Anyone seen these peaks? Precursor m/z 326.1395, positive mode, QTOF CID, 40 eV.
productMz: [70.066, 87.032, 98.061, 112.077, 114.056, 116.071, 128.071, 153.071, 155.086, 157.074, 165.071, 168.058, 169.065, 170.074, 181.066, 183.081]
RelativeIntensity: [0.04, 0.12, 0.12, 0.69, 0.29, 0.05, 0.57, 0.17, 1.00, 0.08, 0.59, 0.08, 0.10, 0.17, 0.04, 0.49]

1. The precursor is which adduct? [M+H]+
2. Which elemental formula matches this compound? C19H19NO4
3. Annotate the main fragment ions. 183.081 C13H11O+, 165.071 C13H9+, 155.086 C12H11+, 128.071 C6H10NO2+, 112.077 C6H10NO+
4. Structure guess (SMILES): O=C(O)C1CCN(C(=O)COc2ccccc2-c2ccccc2)C1
